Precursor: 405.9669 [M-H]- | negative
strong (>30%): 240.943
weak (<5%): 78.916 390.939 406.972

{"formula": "C16H11BrFN3O2S", "smiles": "COc1ccc(-c2nsc(NC(=O)c3cc(F)cc(Br)c3)n2)cc1", "instrument": "Bruker timsTOF Pro 2", "collision_energy": "40 eV", "ccs": "187.4"}
